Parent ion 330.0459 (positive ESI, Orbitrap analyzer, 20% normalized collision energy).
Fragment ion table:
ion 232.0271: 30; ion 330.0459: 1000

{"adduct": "[M+H]+", "candidate_formulas": "C12H11NO10 (+1.0 ppm), C16H12ClN3OS (-1.0 ppm), C8H15F4NO4S2 (+2.3 ppm), C13H7N5O6 (-3.1 ppm); 43 CHNOPSFCl formulas within 5 ppm", "formula": "C16H12ClN3OS", "smiles": "Cc1ccc(C(=O)Nc2cnc(-c3cccc(Cl)c3)nc2)s1"}
